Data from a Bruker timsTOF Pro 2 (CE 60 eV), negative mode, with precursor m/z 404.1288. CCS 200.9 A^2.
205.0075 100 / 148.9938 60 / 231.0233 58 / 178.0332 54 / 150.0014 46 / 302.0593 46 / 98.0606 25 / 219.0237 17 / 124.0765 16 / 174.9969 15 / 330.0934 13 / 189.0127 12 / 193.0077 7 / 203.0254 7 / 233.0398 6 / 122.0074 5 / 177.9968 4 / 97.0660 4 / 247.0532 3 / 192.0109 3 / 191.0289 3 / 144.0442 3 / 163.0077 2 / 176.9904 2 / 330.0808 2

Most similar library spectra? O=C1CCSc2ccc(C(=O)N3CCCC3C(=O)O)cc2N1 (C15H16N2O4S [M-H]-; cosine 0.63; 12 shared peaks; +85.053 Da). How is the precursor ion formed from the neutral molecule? [M+HCOO]-. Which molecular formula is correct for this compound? C18H21N3O3S. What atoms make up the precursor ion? C19H22N3O5S-. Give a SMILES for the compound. O=C1CCSc2ccc(C(=O)N3CC(NC(=O)C4CCC4)C3)cc2N1.
